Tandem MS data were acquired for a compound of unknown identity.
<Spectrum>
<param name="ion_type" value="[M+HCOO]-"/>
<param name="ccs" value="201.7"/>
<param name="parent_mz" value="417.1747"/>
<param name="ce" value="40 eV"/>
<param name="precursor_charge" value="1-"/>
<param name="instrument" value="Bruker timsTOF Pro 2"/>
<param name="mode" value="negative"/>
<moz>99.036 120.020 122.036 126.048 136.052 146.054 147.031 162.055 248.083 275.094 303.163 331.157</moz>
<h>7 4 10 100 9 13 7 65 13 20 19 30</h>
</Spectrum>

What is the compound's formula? C20H22F2N4O. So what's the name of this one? 3-[5-(difluoromethyl)-1-methyl-1H-pyrazol-4-yl]-1-[2-methyl-2-(naphthalen-2-yl)propyl]urea. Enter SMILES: Cn1ncc(NC(=O)NCC(C)(C)c2ccc3ccccc3c2)c1C(F)F.
